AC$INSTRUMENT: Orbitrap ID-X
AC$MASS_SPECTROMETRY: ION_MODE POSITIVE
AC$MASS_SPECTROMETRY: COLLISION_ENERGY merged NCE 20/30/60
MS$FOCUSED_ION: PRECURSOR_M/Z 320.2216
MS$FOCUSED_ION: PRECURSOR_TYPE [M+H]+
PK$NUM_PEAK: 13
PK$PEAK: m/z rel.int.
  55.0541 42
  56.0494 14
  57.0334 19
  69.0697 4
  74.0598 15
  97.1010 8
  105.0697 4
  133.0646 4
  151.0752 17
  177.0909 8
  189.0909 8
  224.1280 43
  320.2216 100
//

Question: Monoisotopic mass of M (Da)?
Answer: 319.2147
Question: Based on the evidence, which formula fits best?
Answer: C19H29NO3
Question: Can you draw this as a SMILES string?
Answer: CCC(=O)c1ccc(OCC(O)CNC2CCCCCC2)cc1
